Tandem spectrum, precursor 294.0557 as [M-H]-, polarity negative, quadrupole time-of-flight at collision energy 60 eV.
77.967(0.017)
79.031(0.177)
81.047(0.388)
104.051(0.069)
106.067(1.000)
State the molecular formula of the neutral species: C12H13N3O4S. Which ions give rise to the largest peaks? 106.067 C7H8N-; 104.051 C7H6N-; 81.047 C4H5N2-; 79.031 C4H3N2-. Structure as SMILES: Cc1ccc(NS(=O)(=O)c2cnn(C)c2)cc1C(=O)O.
